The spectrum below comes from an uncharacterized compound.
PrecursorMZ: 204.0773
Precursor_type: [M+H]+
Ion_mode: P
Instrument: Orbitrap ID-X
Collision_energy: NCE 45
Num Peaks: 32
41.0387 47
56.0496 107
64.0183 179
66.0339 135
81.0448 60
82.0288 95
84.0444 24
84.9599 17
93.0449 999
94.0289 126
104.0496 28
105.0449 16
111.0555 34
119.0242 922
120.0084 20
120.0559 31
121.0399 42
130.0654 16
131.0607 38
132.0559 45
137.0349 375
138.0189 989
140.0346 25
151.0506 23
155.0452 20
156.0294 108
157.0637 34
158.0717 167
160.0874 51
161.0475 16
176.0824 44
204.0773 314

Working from [M+H]+: M = 204.0773 - 1.0073 = 203.0700 Da.
Against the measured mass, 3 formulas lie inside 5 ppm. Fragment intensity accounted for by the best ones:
C5H12F3N3S -1.9 ppm, 25%
C10H9N3O2 +2.7 ppm, 76%
C7H10FN3O3 -2.9 ppm, 38%
C10H9N3O2 was retained as the molecular formula: +2.7 ppm, RDBE 8, best fragment agreement.
Taking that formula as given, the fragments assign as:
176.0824 C9H10N3O+, loss of carbon monoxide (CO)
160.0874 C9H10N3+, loss of carbon dioxide (CO2)
158.0717 C9H8N3+, loss of formic acid (or H2O + CO) (CH2O2)
132.0559 C7H6N3+, loss of C3H4O2
41.0387 C3H5+, loss of C7H5N3O2
Taken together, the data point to 3-cyclopropyl-[1,2,4]triazolo[4,3-a]pyridine-6-carboxylic acid (C10H9N3O2; O=C(O)c1ccc2nnc(C3CC3)n2c1).
